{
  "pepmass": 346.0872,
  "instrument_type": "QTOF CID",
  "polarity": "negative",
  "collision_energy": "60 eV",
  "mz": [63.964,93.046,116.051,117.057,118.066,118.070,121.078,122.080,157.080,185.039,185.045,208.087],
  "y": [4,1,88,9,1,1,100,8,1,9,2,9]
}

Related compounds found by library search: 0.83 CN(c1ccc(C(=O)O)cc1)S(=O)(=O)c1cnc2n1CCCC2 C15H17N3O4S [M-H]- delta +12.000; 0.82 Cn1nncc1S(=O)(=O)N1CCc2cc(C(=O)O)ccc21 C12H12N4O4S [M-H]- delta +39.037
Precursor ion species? [M-H]-
Monoisotopic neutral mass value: 347.0940
Molecular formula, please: C16H17N3O4S
Major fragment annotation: 185.039 C7H9N2O2S-; 121.078 C7H9N2-; 116.051 C8H6N-; 63.964 O2S-
Candidate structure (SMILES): O=C(O)c1cccc2c1N(S(=O)(=O)c1cn3c(n1)CCCC3)CC2
